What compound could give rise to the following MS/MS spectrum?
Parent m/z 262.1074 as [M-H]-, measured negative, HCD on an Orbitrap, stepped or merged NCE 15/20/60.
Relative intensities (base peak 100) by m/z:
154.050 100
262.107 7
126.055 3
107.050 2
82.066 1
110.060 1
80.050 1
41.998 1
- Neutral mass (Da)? 263.1158
- What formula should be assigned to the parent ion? C14H16NO4-
- Top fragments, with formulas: 154.050 C7H8NO3-; 126.055 C6H8NO2-
- Give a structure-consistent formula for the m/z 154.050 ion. C7H8NO3-
- Identify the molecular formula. C14H17NO4
- How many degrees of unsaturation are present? 7
- Which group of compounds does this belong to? Benzene and substituted derivatives
- Identify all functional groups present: carboxylic acid, carbamate, benzene ring, piperidine
- Molecular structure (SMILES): O=C(O)C1CCCCN1C(=O)OCc1ccccc1
- Exam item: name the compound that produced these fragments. (S)-1-N-Cbz-Pipecolinic acid
